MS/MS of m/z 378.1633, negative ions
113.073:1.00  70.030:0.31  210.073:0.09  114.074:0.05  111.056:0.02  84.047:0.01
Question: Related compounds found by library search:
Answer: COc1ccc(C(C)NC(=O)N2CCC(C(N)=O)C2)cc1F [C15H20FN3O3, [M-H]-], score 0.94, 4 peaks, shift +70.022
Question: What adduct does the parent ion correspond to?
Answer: [M-H]-
Question: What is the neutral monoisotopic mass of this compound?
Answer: 379.1696
Question: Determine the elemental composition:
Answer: C22H22FN3O2
Question: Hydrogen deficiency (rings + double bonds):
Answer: 13
Question: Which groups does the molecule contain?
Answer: amide, benzene ring, indole, pyrrolidine, aryl fluoride
Question: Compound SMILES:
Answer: NC(=O)C1CCN(C(=O)CCc2c(-c3ccc(F)cc3)[nH]c3ccccc23)C1
Question: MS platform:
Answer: Bruker timsTOF Pro 2
Question: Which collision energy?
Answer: 60 eV
Question: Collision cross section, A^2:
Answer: 182.4
